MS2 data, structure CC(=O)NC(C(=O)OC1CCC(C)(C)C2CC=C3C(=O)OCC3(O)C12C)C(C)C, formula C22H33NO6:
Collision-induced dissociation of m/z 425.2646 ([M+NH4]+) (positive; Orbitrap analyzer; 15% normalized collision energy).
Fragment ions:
#1 {114.0916, 4} [C6H12NO+]
#2 {131.0856, 4} [C10H11+]
#3 {133.0288, 5} [C8H5O2+]
#4 {142.0864, 8} [C7H12NO2+]
#5 {160.0970, 63} [C7H14NO3+]
#6 {187.1485, 4} [C14H19+]
#7 {213.1278, 5} [C15H17O+]
#8 {231.1384, 100} [C15H19O2+]
#9 {249.1490, 9} [C15H21O3+]
#10 {390.2281, 63} [C22H32NO5+]
#11 {408.2388, 14} [C22H34NO6+]
